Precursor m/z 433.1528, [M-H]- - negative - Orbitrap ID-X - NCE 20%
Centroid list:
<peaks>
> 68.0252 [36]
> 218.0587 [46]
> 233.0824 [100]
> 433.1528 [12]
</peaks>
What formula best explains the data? C23H22N4O5. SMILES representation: COc1cc(OC)c2c(C)c(CC(=O)Nc3ccc(Cn4cncn4)cc3)c(=O)oc2c1. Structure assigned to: 2-(5,7-dimethoxy-4-methyl-2-oxo-2H-chromen-3-yl)-N-[4-(1H-1,2,4-triazol-1-ylmethyl)phenyl]acetamide.
